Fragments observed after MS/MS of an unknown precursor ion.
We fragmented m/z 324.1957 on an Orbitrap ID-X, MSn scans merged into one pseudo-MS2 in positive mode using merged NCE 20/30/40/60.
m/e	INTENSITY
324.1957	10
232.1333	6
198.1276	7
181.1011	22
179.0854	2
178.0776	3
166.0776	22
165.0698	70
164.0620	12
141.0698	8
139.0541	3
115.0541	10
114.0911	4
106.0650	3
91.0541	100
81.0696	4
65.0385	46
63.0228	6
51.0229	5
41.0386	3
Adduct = [M+H]+
Precursor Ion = C21H26NO2+
Neutral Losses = C7H8 (toluene) to 232.1333
Diagnostic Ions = 91.0541 = benzyl/tropylium
Formula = C21H25NO2
Smiles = O=C(O)C1CCC(N(Cc2ccccc2)Cc2ccccc2)CC1
